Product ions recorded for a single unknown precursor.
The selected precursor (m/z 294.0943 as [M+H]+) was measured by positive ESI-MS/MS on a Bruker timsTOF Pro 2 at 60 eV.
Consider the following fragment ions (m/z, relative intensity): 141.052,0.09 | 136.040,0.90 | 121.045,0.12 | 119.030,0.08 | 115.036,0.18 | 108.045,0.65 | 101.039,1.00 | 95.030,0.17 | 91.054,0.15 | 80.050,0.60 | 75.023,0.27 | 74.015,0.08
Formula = C15H13F2NO3
Smiles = Cc1ccc(C(=O)OCCc2cccc(F)c2F)c(=O)[nH]1
